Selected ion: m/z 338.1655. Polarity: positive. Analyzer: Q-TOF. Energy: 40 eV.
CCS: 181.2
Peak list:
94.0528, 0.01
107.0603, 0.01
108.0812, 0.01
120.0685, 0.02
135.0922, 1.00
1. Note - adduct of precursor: [M+H]+
2. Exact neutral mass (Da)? 337.1572
3. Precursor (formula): C15H24N5O2S+
4. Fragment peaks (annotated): 135.0922 C8H11N2+
5. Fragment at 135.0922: C8H11N2+
6. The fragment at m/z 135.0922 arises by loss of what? C7H13N3O2S
7. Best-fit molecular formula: C15H23N5O2S
8. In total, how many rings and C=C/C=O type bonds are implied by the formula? 7
9. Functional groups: sulfonamide; imidazole
10. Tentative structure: CC(C)n1cnc(S(=O)(=O)N(C)Cc2cn3c(n2)CCCC3)c1
